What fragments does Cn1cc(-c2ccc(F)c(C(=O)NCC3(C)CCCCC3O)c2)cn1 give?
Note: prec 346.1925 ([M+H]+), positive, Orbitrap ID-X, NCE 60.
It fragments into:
44.0129	5	CH2NO+
67.0539	26	C5H7+
81.0695	5	C6H9+
109.1008	11	C8H13+
121.0444	2
134.0397	15	C8H5FN+
135.0475	2	C8H6FN+
136.0553	2	C8H7FN+
148.0553	20	C9H7FN+
150.0710	3	C9H9FN+
155.0600	6	C10H7N2+
160.0428	5	C9H5FN2+
174.0586	3	C10H7FN2+
175.0664	11	C10H8FN2+
177.0820	17	C10H10FN2+
193.0769	30
203.0613	100	C11H8FN2O+
